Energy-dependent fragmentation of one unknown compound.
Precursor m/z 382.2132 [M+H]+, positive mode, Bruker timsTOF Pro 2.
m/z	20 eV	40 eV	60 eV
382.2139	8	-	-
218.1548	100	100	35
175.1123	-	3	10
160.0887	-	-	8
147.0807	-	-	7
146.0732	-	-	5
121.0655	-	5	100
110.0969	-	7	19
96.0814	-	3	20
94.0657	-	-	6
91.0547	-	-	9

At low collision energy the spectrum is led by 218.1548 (C14H20NO+); at high energy, 121.0655 (C8H9O+) takes over.
fragments: 218.1548 C14H20NO+; 175.1123 C12H15O+; 121.0655 C8H9O+; 110.0969 C7H12N+; 96.0814 C6H10N+
formula: C22H27N3O3
smiles: COc1ccc(CC2CCN(Cc3nnc(-c4cc(C)oc4C)o3)CC2)cc1
